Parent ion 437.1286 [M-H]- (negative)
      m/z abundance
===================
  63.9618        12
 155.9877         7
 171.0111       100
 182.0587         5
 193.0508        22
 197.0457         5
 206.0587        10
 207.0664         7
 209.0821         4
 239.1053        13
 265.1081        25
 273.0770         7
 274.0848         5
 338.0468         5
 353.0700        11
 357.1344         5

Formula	C22H22N4O4S
Smiles	COc1ccc(S(=O)(=O)c2c(N)n(CC3CCCO3)c3nc4ccccc4nc23)cc1
Instrument	Orbitrap ID-X
Collision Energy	60% (normalized)
